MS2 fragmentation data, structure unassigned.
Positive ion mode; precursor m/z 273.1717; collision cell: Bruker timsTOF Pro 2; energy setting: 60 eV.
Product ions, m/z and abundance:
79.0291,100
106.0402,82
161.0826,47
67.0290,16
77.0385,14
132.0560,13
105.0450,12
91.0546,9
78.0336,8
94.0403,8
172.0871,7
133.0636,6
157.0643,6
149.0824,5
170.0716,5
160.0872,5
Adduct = [M+H]+
Formula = C15H20N4O
Groups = alcohol, aniline nitrogen, nitrile, piperidine, pyrimidine
Smiles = CCc1nc(C#N)cc(N2CCC(O)CC23CCC3)n1
